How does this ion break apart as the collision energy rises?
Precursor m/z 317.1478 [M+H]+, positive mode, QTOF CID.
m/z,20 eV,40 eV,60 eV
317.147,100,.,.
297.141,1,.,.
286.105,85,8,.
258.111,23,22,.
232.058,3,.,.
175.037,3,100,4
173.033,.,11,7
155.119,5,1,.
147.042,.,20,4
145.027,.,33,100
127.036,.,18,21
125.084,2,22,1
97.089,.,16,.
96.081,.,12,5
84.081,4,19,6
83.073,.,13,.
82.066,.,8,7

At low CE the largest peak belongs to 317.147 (C15H20F3N2O2+); by high CE, 145.027 (C7H4F3+) is largest.
Q: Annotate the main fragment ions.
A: 286.105 C14H15F3NO2+, 258.111 C13H15F3NO+, 175.037 C8H6F3O+, 147.042 C7H6F3+, 145.027 C7H4F3+, 125.084 C7H11NO+, 97.089 C6H11N+, 96.081 C6H10N+
Q: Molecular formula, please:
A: C15H19F3N2O2
Q: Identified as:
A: 1-[3-(methylamino)piperidin-1-yl]-2-[4-(trifluoromethyl)phenoxy]ethan-1-one
Q: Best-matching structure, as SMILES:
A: CNC1CCCN(C(=O)COc2ccc(C(F)(F)F)cc2)C1
